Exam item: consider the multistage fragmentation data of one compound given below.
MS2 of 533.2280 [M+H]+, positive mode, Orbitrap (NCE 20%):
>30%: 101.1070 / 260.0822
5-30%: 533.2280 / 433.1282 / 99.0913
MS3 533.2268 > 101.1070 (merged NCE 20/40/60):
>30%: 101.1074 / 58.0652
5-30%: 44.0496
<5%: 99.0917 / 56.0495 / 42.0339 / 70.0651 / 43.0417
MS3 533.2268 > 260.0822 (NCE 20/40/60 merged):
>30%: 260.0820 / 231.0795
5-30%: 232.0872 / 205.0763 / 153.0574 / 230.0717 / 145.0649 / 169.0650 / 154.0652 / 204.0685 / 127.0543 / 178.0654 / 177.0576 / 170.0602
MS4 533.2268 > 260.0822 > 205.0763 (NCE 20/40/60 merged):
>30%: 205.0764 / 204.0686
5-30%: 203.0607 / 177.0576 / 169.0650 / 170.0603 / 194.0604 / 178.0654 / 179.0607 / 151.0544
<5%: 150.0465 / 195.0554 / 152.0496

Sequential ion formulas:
C29H28F3N6O+ -(C24H15F3N4O)-> C5H13N2+
C29H28F3N6O+ -(C13H18F3N3)-> C16H10N3O+ -(C2HNO)-> C14H9N2+
formula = C29H27F3N6O
name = Ponatinib
smiles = Cc1ccc(C(=O)Nc2ccc(CN3CCN(C)CC3)c(C(F)(F)F)c2)cc1C#Cc1cnc2cccnn12
